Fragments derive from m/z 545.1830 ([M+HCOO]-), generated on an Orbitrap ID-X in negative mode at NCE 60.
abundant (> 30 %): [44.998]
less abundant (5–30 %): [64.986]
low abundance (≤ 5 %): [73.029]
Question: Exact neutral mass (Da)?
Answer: 500.1844
Question: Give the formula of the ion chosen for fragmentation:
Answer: C26H32F3O7S-
Question: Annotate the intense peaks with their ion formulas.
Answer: 73.029 C3H5O2-, 64.986 CH2FS-, 44.998 CHO2-
Question: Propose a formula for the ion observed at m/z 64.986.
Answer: CH2FS-
Question: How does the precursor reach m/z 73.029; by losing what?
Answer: C23H27F3O5S
Question: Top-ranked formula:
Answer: C25H31F3O5S
Question: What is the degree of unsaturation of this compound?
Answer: 9
Question: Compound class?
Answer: Steroid esters
Question: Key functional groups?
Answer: ester; ketone; alcohol; thioether; steroid-type tetracycle
Question: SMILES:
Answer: CCC(=O)OC1(C(=O)SCF)C(C)CC2C3CC(F)C4=CC(=O)C=CC4(C)C3(F)C(O)CC21C
Question: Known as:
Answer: Fluticasone propionate
